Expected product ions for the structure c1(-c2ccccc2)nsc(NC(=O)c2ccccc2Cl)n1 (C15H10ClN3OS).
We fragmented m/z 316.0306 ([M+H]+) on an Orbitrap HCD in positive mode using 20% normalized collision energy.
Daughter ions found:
**above 30% of base peak** 316.031, 138.995
**5-30%** 212.989
**below 5%** 79.021
